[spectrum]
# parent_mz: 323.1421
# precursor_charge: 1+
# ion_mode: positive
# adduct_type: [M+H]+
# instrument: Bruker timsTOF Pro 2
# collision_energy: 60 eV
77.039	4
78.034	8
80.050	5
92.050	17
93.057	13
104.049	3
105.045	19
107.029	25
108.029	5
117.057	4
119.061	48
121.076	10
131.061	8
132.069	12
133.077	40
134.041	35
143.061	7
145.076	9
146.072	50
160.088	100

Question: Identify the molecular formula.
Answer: C17H15FN6
Question: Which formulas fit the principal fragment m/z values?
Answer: 134.041 C8H5FN+, 133.077 C8H9N2+, 131.061 C8H7N2+, 107.029 C7H4F+, 104.049 C7H6N+, 77.039 C6H5+
Question: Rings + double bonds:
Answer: 13
Question: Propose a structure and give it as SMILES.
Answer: Cc1ccc(NCc2cc(C#N)ccc2F)cc1-n1nnnc1C
Question: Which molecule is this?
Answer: 4-fluoro-3-({[4-methyl-3-(5-methyl-1H-1,2,3,4-tetrazol-1-yl)phenyl]amino}methyl)benzonitrile
